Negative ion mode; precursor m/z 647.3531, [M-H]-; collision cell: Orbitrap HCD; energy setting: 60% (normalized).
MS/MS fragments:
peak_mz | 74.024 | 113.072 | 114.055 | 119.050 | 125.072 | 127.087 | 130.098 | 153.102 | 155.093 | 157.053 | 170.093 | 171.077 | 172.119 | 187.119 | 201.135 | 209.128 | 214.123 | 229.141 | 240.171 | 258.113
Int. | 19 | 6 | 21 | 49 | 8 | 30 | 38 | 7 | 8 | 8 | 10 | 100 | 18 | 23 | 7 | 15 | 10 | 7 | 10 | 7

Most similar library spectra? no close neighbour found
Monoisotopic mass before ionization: 648.3595
Formula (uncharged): C30H48N8O8
What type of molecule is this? Polypeptides
In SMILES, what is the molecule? C(=O)(NC(CC(C)C)C(=O)N1CCCC1C(=O)NC(C(=O)O)C(C)O)C(Cc1ccc(O)cc1)NC(=O)C(N)CCCN=C(N)N
Title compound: proctolin
